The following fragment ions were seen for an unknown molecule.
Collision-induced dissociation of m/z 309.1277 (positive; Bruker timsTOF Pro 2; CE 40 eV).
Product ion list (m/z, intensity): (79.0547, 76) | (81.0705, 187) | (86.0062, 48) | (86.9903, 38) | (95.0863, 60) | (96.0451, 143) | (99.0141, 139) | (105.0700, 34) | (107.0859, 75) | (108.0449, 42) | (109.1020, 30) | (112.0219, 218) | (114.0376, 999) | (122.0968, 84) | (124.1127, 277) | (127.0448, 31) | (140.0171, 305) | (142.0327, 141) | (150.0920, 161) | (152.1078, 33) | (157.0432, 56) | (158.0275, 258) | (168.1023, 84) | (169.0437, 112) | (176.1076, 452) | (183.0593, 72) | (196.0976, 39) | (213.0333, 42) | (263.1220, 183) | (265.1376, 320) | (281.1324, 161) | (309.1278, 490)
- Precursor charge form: [M+H]+
- What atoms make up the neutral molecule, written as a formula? C15H20N2O3S
- Predicted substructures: carboxylic acid; amide; pyrrolidine; thiazole
- Give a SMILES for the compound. CCc1ncc(C(=O)N2C(C(=O)O)CC3CCCCC32)s1
